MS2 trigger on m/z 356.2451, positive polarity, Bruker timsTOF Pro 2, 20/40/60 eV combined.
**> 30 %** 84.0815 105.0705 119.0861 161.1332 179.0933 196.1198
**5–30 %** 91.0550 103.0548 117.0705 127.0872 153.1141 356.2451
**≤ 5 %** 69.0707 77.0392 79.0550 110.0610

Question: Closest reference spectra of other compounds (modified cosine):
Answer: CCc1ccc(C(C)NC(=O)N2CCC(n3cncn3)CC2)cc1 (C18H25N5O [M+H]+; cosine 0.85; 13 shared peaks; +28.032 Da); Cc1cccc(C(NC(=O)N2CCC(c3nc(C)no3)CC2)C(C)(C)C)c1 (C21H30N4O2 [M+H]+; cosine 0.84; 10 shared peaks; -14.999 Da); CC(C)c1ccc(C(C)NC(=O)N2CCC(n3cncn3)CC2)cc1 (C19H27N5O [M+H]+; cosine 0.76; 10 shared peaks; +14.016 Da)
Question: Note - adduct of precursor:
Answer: [M+H]+
Question: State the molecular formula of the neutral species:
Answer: C20H29N5O
Question: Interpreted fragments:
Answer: 196.1198 C8H14N5O+; 179.0933 C8H11N4O+; 161.1332 C12H17+; 153.1141 C7H13N4+; 127.0872 C6H11N2O+; 105.0705 C8H9+; 91.0550 C7H7+; 84.0815 C5H10N+
Question: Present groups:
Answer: urea; benzene ring; piperidine
Question: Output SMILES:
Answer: Cc1cccc(C(NC(=O)N2CCCC(n3cncn3)C2)C(C)(C)C)c1
